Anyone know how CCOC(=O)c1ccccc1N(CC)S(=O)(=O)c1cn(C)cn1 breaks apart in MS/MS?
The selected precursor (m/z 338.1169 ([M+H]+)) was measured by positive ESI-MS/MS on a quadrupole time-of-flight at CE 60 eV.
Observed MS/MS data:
large (above 30% of base peak): [132.045, 146.061]
medium (5-30%): [77.040, 104.051, 105.035, 118.066]
small (below 5%): [81.046, 91.055, 130.066]
